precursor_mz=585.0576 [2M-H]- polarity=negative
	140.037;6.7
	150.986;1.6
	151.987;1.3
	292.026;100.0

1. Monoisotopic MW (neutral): 293.0333
2. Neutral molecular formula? C11H10F3NO3S
3. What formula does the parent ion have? C22H19F6N2O6S2-
4. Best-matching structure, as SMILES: c1(C(F)(F)F)cscc1C(=O)NCC1(C(=O)O)CC1
5. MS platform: Bruker timsTOF Pro 2
6. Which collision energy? 40 eV
7. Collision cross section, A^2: 232.2
